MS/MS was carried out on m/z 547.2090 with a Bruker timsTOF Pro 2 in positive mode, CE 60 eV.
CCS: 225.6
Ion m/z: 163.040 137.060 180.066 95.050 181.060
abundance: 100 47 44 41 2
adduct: [2M+H]+
neutral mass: 273.1001
formula: C15H15NO4
smiles: O=C(NCCc1ccco1)c1ccc2c(c1)OCCO2
